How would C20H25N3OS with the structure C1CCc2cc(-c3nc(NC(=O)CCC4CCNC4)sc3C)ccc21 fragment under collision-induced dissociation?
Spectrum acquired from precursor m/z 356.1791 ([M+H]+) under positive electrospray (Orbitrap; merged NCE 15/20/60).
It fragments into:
BIG PEAKS [> 30 %]: 231.0954 [C13H15N2S+]
MID-SIZE PEAKS [5–30 %]: 82.0651 [C5H8N+],126.0913 [C7H12NO+],161.0422,356.1790 [C20H26N3OS+]
SMALL PEAKS [≤ 5 %]: 155.0857,172.1125,189.0738
